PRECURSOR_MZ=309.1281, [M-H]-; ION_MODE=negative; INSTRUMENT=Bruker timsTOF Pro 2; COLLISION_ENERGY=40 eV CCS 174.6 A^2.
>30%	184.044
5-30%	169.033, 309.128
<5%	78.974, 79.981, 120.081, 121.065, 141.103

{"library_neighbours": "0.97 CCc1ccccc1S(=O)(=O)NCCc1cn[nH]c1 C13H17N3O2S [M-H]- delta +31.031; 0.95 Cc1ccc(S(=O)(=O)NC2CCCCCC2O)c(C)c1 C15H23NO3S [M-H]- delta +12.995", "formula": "C15H22N2O3S", "fragments": "184.044 C8H10NO2S-, 169.033 C8H9O2S-, 141.103 C7H13N2O-", "smiles": "CCc1ccccc1S(=O)(=O)NCC1CCN(C)C(=O)C1"}
